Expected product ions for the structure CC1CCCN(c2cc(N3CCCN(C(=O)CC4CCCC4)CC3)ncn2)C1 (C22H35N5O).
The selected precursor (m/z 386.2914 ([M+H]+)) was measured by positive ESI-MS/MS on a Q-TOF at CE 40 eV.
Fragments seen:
Big peaks (above 30% of base peak) at m/z 276.2187 [C15H26N5+],386.2919 [C22H36N5O+].
Mid-size peaks (5-30%) at m/z 233.1765 [C13H21N4+],219.1613 [C12H19N4+].
Small peaks (below 5%) at m/z 168.1391 [C10H18NO+],83.0862 [C6H11+].
CCS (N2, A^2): 193.6
